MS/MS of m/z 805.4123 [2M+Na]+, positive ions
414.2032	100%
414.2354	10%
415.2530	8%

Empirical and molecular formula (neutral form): C21H25N7O. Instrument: Bruker timsTOF Pro 2. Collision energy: 40 eV. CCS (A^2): 286.0.
